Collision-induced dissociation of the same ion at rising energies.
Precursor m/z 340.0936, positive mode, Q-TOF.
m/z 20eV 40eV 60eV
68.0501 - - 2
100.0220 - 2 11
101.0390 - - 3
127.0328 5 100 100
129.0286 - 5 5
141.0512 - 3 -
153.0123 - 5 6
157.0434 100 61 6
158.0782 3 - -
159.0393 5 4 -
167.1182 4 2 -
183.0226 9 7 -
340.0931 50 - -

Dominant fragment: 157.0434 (C6H9N2OS+) at low energy, 127.0328 (C5H7N2S+) at high energy.
Selected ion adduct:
[M+H]+
Molecular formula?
C15H15F2N3O2S
Structure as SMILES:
c1(CCNC(=O)Nc2nc3c(s2)COCC3)cc(F)ccc1F
